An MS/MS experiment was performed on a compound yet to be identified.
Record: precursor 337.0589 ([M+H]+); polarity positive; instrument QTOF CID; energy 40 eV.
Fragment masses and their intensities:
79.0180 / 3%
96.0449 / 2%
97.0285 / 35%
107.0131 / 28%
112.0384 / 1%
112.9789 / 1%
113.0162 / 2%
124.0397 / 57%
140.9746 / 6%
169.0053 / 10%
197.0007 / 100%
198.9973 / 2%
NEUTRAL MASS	336.0513
FORMULA	C15H13ClN2O5
GROUPS	amide, benzene ring, furan, aryl chloride
SMILES	NC(=O)c1coc(CNC(=O)c2cc(Cl)c3c(c2)OCCO3)c1
